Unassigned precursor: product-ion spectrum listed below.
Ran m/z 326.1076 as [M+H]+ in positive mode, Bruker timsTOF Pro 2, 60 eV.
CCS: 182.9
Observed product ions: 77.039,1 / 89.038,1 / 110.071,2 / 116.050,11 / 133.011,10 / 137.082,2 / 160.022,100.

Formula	C16H15N5OS
Smiles	c1(C)nnc2n1CCN(C(=O)c1cnc(-c3ccccc3)s1)C2
Name	5-{3-methyl-5H,6H,7H,8H-[1,2,4]triazolo[4,3-a]pyrazine-7-carbonyl}-2-phenyl-1,3-thiazole
